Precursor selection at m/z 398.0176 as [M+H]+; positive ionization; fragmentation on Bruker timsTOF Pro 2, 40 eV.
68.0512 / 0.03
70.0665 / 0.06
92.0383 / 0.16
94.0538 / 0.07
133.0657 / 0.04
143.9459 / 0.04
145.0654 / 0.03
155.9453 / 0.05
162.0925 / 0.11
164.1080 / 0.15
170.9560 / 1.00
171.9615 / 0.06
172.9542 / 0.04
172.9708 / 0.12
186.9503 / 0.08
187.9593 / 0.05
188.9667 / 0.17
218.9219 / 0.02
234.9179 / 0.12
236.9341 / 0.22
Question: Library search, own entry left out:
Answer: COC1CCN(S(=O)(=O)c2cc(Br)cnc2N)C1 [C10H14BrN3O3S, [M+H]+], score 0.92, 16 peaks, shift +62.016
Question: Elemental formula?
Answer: C15H16BrN3O3S
Question: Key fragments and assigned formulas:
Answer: 234.9179 C5H4BrN2O2S+; 172.9708 C5H6BrN2+; 170.9560 C5H4BrN2+; 164.1080 C10H14NO+; 92.0383 C5H4N2+
Question: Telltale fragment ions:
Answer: 70.0665 = pyrrolinium (proline/pyrrolidine immonium)
Question: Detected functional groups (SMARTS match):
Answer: sulfonamide; benzene ring; pyridine; pyrrolidine; aryl bromide
Question: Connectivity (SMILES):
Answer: Nc1ncc(Br)cc1S(=O)(=O)N1CCC(Oc2ccccc2)C1
Question: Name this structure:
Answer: 5-bromo-3-[(3-phenoxypyrrolidin-1-yl)sulfonyl]pyridin-2-amine
